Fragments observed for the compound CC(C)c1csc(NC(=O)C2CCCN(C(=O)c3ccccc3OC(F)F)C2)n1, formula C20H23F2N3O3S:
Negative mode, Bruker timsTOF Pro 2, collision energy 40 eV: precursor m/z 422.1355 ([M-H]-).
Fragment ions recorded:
high, above 30% of base peak: 136.0399 141.0488 252.1180 322.1025 372.1399 422.1378
mid, 5-30%: 230.0827 235.0915
